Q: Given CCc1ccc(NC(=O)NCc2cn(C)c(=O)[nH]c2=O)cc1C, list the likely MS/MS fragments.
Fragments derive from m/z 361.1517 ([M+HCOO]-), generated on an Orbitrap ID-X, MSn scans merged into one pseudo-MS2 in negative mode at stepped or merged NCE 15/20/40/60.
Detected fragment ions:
41.9983 95 CNO-
44.9977 6
134.0972 2 C9H12N-
154.0618 100 C6H8N3O2-
315.1460 31 C16H19N4O3-
